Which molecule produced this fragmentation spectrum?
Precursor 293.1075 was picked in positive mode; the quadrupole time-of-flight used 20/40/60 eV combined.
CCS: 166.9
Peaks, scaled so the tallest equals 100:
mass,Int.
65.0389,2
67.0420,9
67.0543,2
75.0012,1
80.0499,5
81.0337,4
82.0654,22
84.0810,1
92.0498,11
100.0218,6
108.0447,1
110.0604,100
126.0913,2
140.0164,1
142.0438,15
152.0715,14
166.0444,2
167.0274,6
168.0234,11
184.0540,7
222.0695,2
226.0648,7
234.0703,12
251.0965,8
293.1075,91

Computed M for [M+H]+: 293.1075 - 1.0073 = 292.1002
How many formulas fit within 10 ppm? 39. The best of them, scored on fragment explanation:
C13H16N4O2S +2.8 ppm, 100%
C11H18FN2O4P +4.8 ppm, 100%
C10H14F2N4O4 +6.5 ppm, 100%
C13H16N4O2S and C10H14F2N4O4 explain the fragments about equally well. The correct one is C13H16N4O2S (+2.8 ppm, RDBE 8).
What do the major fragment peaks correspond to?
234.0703 C11H12N3OS+, loss of C2H5NO
168.0234 C6H6N3OS+, loss of C7H11NO
152.0715 C8H10NO2+, loss of C5H7N3S
142.0438 C5H8N3S+, loss of C8H9NO2
110.0604 C6H8NO+, loss of C7H9N3OS
92.0498 C6H6N+, loss of C7H11N3O2S
82.0654 C5H8N+, loss of C8H9N3O2S
What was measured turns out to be CC(=O)N1CC2CC2(C(=O)Nc2nc(C3CC3)ns2)C1, i.e. C13H16N4O2S.
